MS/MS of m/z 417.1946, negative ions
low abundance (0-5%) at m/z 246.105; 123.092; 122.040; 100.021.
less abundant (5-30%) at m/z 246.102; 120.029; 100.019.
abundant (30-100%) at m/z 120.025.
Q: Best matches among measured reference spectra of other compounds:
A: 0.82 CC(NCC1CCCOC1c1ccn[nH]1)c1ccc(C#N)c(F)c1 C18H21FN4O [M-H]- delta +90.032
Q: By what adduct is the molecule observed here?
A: [M+HCOO]-
Q: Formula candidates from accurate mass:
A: C20H25FN4O2 (+0.7 ppm), C13H30F2N6S2 (+6.1 ppm), C18H35Cl2FO2 (-9.2 ppm); 62 CHNOPSFCl formulas within 10 ppm
Q: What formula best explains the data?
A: C20H25FN4O2
Q: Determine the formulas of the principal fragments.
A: 122.040 C7H5FN-, 120.025 C7H3FN-, 100.019 C7H2N-
Q: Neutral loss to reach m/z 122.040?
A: C14H21N3O4
Q: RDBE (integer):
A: 10
Q: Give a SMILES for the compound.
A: N#Cc1cc(C(=O)N2CCC(NC(=O)NC3CCCCC3)CC2)ccc1F
Q: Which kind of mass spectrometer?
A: Bruker timsTOF Pro 2
Q: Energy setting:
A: 60 eV
Q: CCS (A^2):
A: 207.9
